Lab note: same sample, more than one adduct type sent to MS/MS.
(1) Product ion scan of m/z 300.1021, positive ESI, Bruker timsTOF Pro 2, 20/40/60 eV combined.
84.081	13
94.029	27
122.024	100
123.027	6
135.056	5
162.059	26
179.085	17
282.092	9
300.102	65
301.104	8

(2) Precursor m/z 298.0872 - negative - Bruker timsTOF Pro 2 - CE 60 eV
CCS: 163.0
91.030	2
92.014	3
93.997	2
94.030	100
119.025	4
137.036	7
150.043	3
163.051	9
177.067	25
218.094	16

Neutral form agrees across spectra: 299.0948 from 300.1021 as [M+H]+; 299.0945 from 298.0872 as [M-H]-.
Q: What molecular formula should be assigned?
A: C12H17N3O4S
Q: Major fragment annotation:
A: from the [M-H]- precursor, 218.094 C11H12N3O2-, 177.067 C9H9N2O2-, 163.051 C8H7N2O2-, 137.036 C6H5N2O2-, 94.030 C5H4NO-
Q: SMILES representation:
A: CS(=O)(=O)N1CCC(CNC(=O)c2cccnc2O)C1
